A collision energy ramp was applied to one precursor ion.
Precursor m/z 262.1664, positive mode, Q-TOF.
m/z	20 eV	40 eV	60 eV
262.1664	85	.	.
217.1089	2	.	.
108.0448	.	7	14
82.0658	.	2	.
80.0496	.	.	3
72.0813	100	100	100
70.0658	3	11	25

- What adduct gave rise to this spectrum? [M+H]+
- From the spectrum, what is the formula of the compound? C13H19N5O
- Which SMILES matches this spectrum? CN(C)CCn1cc(NC(=O)c2cccn2C)cn1
